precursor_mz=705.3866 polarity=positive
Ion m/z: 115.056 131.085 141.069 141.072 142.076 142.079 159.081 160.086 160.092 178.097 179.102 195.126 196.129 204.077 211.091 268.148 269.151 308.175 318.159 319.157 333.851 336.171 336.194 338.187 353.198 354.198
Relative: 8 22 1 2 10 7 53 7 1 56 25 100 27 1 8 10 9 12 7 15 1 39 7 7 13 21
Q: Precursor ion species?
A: [2M+H]+
Q: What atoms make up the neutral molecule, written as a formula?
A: C20H24N4O2
Q: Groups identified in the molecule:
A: amide; benzene ring; piperidine; imidazole
Q: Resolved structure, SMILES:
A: CC1C(C(=O)N2CCC(c3nc(C(N)=O)c[nH]3)CC2)C1c1ccccc1
Q: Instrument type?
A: Bruker timsTOF Pro 2
Q: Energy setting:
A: 60 eV
Q: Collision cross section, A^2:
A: 257.1
